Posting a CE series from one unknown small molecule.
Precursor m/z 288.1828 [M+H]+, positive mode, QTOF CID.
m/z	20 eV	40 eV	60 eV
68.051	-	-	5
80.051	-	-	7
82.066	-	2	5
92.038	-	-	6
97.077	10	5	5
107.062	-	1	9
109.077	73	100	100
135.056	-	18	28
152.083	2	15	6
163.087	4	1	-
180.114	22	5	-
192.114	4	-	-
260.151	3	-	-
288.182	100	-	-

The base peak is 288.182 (C15H22N5O+) when the collision energy is low and 109.077 (C6H9N2+) when it is high.
Fragments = 180.114 C9H14N3O+; 152.083 C7H10N3O+; 135.056 C7H7N2O+; 109.077 C6H9N2+
Formula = C15H21N5O
Smiles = c1nn(C)c(C(=O)NCc2c(C)n[nH]c2C)c1C1CCC1
